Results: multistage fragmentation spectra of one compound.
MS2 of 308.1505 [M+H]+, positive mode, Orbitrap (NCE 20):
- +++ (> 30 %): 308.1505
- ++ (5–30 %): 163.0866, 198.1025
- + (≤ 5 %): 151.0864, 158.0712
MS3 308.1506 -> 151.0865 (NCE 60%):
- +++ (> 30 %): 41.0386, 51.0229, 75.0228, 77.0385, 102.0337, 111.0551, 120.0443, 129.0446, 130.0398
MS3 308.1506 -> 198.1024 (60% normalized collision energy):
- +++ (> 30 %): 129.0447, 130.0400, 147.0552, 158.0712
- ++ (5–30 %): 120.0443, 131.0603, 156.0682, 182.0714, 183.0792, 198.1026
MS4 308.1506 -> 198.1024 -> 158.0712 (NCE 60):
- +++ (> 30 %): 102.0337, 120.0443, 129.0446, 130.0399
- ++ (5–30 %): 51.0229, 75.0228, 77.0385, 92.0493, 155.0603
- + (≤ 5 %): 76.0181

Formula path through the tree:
C17H18N5O+ -(C9H7N3)-> C8H11N2O+
C17H18N5O+ -(C5H6N2O)-> C12H12N3+ -(C3H4)-> C9H8N3+
What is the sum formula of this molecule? C17H17N5O. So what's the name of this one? 6-methyl-2-{[1-(quinoxalin-2-yl)azetidin-3-yl]methyl}-2,3-dihydropyridazin-3-one. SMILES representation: Cc1ccc(=O)n(CC2CN(c3cnc4ccccc4n3)C2)n1.
